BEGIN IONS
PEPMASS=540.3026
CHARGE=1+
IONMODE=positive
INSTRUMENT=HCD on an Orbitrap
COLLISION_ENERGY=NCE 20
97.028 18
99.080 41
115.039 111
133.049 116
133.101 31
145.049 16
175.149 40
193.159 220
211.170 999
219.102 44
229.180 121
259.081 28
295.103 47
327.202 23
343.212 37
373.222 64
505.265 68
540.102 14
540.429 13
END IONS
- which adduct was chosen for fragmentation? [M+NH4]+
- Neutral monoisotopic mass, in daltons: 522.2676
- Neutral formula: C24H42O12
- Moieties: alcohol, glycoside
- Structure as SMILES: CC1CCC2(O1)C(C)(C)CC(OC1OC(COC3OCC(O)(CO)C3O)C(O)C(O)C1O)CC2(C)O
